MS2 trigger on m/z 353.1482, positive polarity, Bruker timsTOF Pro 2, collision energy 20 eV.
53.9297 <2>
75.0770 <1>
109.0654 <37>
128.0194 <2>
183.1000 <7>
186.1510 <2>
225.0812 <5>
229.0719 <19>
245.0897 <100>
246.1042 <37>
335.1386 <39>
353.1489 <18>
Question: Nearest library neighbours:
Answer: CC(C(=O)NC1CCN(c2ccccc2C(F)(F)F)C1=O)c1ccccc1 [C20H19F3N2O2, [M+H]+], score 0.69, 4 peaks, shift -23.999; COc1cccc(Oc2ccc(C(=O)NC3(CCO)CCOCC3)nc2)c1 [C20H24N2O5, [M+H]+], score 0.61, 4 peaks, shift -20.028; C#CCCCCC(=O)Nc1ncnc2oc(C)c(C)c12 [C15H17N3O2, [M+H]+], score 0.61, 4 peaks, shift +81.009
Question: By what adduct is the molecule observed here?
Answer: [M+H-H2O]+
Question: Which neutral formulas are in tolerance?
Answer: C18H21F3N2O3 (+2.9 ppm), C21H20F2N2O2 (+6.0 ppm), C26H23Cl (+7.2 ppm); 85 CHNOPSFCl formulas within 10 ppm
Question: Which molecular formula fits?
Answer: C18H21F3N2O3
Question: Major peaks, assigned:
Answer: 335.1386 C18H18F3N2O+, 245.0897 C11H12F3N2O+, 229.0719 C11H10F3NO+
Question: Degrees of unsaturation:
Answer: 8
Question: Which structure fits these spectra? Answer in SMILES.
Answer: O=C(CC1(O)CCCC1)NC1CCN(c2ccccc2C(F)(F)F)C1=O
